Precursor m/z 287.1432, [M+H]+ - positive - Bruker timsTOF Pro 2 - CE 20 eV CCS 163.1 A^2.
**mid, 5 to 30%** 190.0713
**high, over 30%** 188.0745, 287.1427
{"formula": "C13H22N2O3S", "fragments": "188.0745 C8H14NO2S+", "name": "3-[2-(pyrrolidine-1-carbonyl)pyrrolidin-1-yl]-1lambda6-thiolane-1,1-dione", "smiles": "O=C(C1CCCN1C1CCS(=O)(=O)C1)N1CCCC1"}
